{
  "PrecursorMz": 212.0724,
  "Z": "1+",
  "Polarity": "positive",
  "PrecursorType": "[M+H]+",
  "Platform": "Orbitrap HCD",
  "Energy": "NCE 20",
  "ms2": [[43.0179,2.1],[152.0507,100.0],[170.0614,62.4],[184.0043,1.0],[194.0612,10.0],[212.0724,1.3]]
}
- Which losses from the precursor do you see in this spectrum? H2O (water) to 194.0612, C2H2O (ketene) to 170.0614
- What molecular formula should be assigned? C10H10FNO3
- Which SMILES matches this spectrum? CC(=O)N(C)c1c(F)cccc1C(=O)O
